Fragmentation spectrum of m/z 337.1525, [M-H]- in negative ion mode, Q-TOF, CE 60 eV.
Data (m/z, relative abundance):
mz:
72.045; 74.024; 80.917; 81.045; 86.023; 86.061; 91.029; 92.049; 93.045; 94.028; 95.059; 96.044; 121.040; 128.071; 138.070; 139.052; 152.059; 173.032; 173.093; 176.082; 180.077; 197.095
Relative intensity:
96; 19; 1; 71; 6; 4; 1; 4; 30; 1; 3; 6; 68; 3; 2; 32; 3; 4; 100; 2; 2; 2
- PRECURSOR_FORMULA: C15H21N4O5-
- Which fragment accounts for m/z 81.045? C4H5N2-
- Give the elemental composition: C15H22N4O5
- Annotated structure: CC(=O)N(CC(=O)O)CC1CN(C(=O)Cn2cc(C)cn2)CCO1
